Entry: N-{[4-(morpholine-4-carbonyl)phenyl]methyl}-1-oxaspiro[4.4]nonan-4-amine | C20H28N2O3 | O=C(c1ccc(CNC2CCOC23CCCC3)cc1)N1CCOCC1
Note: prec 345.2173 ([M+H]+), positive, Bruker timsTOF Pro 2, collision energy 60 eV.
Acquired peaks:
TALL, >30% | 91.055, 176.108, 118.042, 90.047
MEDIUM, 5-30% | 105.071, 161.063, 132.082, 89.039, 103.055, 79.055, 130.067, 160.077
